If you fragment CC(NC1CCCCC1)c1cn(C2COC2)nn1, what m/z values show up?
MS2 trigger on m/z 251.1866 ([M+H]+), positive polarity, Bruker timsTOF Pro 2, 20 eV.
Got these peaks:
{"mz": 68.051, "i": 4} [C4H6N+],
{"mz": 77.040, "i": 5},
{"mz": 78.035, "i": 5},
{"mz": 79.055, "i": 2} [C6H7+],
{"mz": 80.050, "i": 12},
{"mz": 82.066, "i": 5} [C5H8N+],
{"mz": 83.087, "i": 3} [C6H11+],
{"mz": 84.045, "i": 3},
{"mz": 93.058, "i": 10},
{"mz": 94.066, "i": 42},
{"mz": 96.082, "i": 5} [C6H10N+],
{"mz": 100.113, "i": 29} [C6H14N+],
{"mz": 124.076, "i": 100},
{"mz": 126.067, "i": 3} [C5H8N3O+],
{"mz": 126.129, "i": 15} [C8H16N+],
{"mz": 152.082, "i": 22} [C7H10N3O+],
{"mz": 251.187, "i": 35} [C13H23N4O+]
CCS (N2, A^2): 165.9
